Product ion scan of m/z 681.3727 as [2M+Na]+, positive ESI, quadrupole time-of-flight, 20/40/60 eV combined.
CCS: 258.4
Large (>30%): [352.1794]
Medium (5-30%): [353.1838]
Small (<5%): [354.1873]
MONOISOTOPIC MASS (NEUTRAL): 329.1903
So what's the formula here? C19H24FN3O
Product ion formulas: 352.1794 C19H24FN3NaO+
